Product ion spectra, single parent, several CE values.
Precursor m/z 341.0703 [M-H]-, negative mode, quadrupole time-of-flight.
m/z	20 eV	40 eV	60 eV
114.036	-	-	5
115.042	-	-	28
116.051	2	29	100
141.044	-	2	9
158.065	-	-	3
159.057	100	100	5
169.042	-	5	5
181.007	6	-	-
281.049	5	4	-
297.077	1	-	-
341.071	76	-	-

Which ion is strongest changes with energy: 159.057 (C9H7N2O-) at the low end, 116.051 (C8H6N-) at the high end.
{"fragments": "159.057 C9H7N2O-; 116.051 C8H6N-; 115.042 C8H5N-", "formula": "C18H15ClN2O3", "smiles": "O=C(O)CC(NC(=O)c1cccc2[nH]ccc12)c1cccc(Cl)c1"}
